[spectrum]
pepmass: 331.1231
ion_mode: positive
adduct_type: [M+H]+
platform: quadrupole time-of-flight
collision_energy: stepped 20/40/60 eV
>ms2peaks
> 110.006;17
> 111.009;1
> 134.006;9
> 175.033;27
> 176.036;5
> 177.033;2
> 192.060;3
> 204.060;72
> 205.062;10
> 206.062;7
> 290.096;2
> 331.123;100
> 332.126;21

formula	C16H18N4O2S
name	8-hydroxy-2-[6-methyl-2-(thiophen-2-yl)pyrimidin-4-yl]-2,6-diazaspiro[3.5]nonan-5-one
smiles	Cc1cc(N2CC3(CC(O)CNC3=O)C2)nc(-c2cccs2)n1
